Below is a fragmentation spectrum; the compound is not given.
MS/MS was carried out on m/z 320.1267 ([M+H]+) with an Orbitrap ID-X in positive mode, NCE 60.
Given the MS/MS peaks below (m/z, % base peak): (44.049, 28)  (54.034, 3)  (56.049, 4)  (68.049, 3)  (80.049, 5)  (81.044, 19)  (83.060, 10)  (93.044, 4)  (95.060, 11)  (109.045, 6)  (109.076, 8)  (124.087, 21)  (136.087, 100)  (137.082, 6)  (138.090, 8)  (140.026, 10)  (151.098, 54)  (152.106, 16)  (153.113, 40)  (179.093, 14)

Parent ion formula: C15H19ClN5O+
Base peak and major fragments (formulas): 153.113 C7H13N4+; 151.098 C7H11N4+; 136.087 C7H10N3+
Formula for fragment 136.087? C7H10N3+
Which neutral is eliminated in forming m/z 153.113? C8H6ClNO
MolecularFormula: C15H18ClN5O
Structure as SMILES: Cc1ccc(NC(=O)NCc2ccnc(N(C)C)n2)cc1Cl
